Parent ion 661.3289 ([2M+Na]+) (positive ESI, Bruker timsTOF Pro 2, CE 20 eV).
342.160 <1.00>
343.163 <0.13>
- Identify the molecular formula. C17H22FN3O2
